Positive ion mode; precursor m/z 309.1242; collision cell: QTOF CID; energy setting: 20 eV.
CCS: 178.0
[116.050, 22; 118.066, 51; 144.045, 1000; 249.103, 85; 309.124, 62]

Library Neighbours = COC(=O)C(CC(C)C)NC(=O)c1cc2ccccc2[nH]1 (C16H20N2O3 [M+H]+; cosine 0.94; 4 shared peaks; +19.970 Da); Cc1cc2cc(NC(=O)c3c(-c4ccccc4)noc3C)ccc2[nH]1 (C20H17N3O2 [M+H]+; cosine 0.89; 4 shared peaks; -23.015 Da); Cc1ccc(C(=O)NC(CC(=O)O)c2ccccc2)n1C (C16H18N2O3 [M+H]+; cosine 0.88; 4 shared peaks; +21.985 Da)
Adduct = [M+H]+
Neutral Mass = 308.1161
Formula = C18H16N2O3
Smiles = O=C(O)CCc1ccc(NC(=O)c2cccc3cc[nH]c23)cc1
